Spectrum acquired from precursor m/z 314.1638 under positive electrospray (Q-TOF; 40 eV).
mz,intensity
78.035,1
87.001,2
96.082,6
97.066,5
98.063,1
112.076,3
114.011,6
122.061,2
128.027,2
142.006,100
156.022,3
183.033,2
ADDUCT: [M+H]+
NEUTRAL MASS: 313.1557
FORMULA: C15H24ClN3O2
FRAGMENTS: 142.006 C6H5ClNO+; 114.011 C5H5ClN+; 97.066 C6H9O+; 96.082 C6H10N+
SMILES: CC(C)NC1(CO)CCN(C(=O)c2cc(Cl)cn2C)CC1
